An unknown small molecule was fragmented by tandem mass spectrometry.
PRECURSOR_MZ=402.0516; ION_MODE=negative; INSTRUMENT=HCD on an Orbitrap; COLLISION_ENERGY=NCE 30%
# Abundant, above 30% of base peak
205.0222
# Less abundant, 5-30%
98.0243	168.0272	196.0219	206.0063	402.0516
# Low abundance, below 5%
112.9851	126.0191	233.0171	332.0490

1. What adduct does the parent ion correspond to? [M-H]-
2. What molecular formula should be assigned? C13H11F6N3O5
3. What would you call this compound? Topilutamide
4. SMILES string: CC(O)(CNC(=O)C(F)(F)F)C(=O)Nc1ccc([N+](=O)[O-])c(C(F)(F)F)c1
